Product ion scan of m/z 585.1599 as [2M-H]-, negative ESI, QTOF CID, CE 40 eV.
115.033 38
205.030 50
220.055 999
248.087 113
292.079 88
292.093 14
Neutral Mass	293.0834
Formula	C13H15N3O3S
Fragments	248.087 C12H14N3OS-; 220.055 C10H10N3OS-
Smiles	COc1ccc(-c2nnc(SC(C)C(=O)O)n2C)cc1
Name	2-{[5-(4-methoxyphenyl)-4-methyl-4H-1,2,4-triazol-3-yl]sulfanyl}propanoic acid
